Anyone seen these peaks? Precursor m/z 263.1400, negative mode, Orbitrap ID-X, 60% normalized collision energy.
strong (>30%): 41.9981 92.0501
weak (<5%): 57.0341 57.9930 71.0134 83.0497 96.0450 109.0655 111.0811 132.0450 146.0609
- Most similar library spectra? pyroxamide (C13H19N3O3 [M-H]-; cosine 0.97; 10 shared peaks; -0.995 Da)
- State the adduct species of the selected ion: [M-H]-
- Determine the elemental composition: C14H20N2O3
- Formula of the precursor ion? C14H19N2O3-
- Main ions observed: 92.0501 C6H6N-; 71.0134 C3H3O2-; 41.9981 CNO-
- Rings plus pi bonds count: 6
- Classification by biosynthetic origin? Amino acids and Peptides / Small peptides / Dipeptides
- Structural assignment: O=C(CCCCCCC(=O)Nc1ccccc1)NO
- Exam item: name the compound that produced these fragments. Vorinostat
- Reported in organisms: Humicola fuscoatra
